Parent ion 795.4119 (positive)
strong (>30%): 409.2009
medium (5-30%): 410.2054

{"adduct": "[2M+Na]+", "formula": "C24H26N4O", "fragments": "409.2009 C24H26N4NaO+", "instrument": "Bruker timsTOF Pro 2", "collision_energy": "40 eV", "ccs": "279.3"}
